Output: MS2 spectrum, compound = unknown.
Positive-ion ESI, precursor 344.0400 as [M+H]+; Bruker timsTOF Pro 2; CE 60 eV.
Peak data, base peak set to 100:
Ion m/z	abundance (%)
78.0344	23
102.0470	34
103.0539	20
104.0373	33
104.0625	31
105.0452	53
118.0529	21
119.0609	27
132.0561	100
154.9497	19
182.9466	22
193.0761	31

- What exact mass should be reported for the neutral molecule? 343.0320
- Elemental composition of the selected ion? C16H15BrN3O+
- Which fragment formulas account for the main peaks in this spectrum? 132.0561 C7H6N3+; 105.0452 C6H5N2+; 102.0470 C8H6+
- m/z 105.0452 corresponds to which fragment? C6H5N2+
- Which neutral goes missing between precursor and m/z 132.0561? C9H9BrO
- What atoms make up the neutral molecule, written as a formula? C16H14BrN3O
- Count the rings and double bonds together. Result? 11
- Present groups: aniline nitrogen, nitrile, benzene ring, pyridine, morpholine, aryl bromide
- Name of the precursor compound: 5-[2-(2-bromophenyl)morpholin-4-yl]pyridine-2-carbonitrile
- SMILES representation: N#Cc1ccc(N2CCOC(c3ccccc3Br)C2)cn1
